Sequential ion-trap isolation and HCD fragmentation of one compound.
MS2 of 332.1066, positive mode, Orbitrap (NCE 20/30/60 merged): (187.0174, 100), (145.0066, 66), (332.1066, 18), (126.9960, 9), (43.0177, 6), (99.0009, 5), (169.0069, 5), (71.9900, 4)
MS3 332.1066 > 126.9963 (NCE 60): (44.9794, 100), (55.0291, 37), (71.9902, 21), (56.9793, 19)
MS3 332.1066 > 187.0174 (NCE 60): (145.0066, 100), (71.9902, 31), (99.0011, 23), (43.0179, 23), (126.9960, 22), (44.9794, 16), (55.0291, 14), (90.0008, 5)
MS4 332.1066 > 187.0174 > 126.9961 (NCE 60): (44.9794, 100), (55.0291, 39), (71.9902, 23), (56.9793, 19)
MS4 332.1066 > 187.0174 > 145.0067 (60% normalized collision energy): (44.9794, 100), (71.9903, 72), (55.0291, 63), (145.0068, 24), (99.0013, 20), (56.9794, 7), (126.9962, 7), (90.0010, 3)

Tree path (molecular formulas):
C16H18N3O3S+ -(C12H15NO2)-> C4H3N2OS+
{"adduct": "[M+H]+", "formula": "C16H17N3O3S", "smiles": "c12cccc(OC)c1N(C(=O)c1csc(NC(C)=O)n1)CCC2"}
